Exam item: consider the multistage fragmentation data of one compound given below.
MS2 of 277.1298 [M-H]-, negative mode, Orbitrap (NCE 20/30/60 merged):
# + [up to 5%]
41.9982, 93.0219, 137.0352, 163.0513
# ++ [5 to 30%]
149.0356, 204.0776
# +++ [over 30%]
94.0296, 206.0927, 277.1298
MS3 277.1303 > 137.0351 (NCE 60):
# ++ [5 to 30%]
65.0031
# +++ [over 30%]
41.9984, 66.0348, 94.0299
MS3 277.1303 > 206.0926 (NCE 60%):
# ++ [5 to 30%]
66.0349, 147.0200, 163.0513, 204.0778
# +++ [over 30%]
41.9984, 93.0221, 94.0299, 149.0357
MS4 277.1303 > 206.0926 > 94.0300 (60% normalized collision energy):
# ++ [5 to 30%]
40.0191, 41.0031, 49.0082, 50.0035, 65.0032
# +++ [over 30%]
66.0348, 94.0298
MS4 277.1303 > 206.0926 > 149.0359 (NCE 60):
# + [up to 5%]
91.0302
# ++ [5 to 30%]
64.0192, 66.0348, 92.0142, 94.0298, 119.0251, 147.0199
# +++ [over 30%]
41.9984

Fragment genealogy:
C13H17N4O3- -(C7H12N2O)-> C6H5N2O2-
C13H17N4O3- -(C3H5NO)-> C10H12N3O2- -(C5H8N2O)-> C5H4NO-
C13H17N4O3- -(C3H5NO)-> C10H12N3O2- -(C3H7N)-> C7H5N2O2-
1. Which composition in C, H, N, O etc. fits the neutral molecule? C13H18N4O3
2. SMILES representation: CCNC(=O)N1CCN(C(=O)c2cncc(O)c2)CC1
